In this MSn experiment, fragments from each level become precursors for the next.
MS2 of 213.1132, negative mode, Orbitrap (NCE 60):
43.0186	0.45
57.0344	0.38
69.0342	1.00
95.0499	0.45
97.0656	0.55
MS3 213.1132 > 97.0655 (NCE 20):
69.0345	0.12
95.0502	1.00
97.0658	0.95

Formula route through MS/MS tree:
C11H17O4- -(C5H8O3)-> C6H9O-
adduct	[M-H]-
formula	C11H18O4
smiles	O=C(O)C=CCCCCCCCC(=O)O
name	(E)-2-Undecenedioic acid
